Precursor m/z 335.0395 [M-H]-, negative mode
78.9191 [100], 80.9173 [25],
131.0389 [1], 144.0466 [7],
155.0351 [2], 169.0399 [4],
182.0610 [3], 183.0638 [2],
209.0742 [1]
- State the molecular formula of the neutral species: C15H17BrN2O2
- Can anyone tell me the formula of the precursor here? C15H16BrN2O2-
- Fragment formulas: 78.9191 Br-
- Which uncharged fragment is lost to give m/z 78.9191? C15H16N2O2
- Which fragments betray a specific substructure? 78.9191 = bromide
- Degree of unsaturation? 8
- Predicted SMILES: C(=O)(Cc1c[nH]c2cccc(Br)c12)N(CCO)C1CC1
- Proposed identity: 2-(4-bromo-1H-indol-3-yl)-N-cyclopropyl-N-(2-hydroxyethyl)acetamide
- Instrument: Bruker timsTOF Pro 2
- Collision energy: 60 eV
- Collision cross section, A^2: 164.1
